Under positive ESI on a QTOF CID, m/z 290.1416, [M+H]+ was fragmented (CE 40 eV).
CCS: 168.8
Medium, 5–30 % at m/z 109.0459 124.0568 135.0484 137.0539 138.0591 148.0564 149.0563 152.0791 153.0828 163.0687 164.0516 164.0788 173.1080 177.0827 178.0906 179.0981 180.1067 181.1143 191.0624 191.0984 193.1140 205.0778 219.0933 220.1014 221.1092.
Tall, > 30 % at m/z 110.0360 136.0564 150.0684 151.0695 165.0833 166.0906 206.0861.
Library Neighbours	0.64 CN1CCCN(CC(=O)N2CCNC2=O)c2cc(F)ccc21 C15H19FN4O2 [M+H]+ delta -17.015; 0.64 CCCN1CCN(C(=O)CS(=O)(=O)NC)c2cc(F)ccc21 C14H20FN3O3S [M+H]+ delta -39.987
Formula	C14H16FN5O
Groups	amide; aniline nitrogen; benzene ring; aryl fluoride
Smiles	CN1CCCN(C(=O)Cn2cncn2)c2ccc(F)cc21
